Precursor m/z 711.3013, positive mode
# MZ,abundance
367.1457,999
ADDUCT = [2M+Na]+
NEUTRAL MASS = 344.1558
FORMULA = C19H24N2O2S
INSTRUMENT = Bruker timsTOF Pro 2
COLLISION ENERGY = 40 eV
CCS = 268.3
